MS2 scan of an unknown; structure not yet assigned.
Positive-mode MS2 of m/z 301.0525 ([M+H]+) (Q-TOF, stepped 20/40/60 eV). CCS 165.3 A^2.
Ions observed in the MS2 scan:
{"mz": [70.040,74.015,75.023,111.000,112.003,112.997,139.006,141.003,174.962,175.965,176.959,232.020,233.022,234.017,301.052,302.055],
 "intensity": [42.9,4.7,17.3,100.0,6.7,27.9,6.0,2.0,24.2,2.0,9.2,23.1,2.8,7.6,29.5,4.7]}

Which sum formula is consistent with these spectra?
C11H13ClN4O2S
Deduced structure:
CC(Cn1cncn1)NS(=O)(=O)c1ccc(Cl)cc1
Exam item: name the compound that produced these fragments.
4-chloro-N-[1-(1H-1,2,4-triazol-1-yl)propan-2-yl]benzene-1-sulfonamide
